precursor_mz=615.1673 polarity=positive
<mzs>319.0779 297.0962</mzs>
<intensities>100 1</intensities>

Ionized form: [2M+Na]+. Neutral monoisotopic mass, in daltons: 296.0885. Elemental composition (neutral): C13H11F3N4O. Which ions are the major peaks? 319.0779 C13H11F3N4NaO+. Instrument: Bruker timsTOF Pro 2. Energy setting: stepped 20/40/60 eV. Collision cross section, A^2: 236.7.
